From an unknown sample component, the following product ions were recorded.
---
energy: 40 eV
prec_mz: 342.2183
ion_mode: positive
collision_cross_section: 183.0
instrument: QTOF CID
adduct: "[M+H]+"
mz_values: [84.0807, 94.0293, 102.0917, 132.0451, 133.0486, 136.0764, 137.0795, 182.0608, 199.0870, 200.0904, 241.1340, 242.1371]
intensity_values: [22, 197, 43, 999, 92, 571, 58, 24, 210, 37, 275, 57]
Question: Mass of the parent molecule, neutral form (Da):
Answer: 341.2103
Question: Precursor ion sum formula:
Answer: C20H28N3O2+
Question: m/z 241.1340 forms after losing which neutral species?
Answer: C5H11NO
Question: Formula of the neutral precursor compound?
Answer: C20H27N3O2
Question: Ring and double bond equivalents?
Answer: 9
Question: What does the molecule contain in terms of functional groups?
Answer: amide; alcohol; tertiary amine; benzene ring; piperidine
Question: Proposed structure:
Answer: CC(C)n1cccc1C(=O)Nc1ccccc1CN1CCC(O)CC1
Question: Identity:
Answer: N-{2-[(4-hydroxypiperidin-1-yl)methyl]phenyl}-1-(propan-2-yl)-1H-pyrrole-2-carboxamide
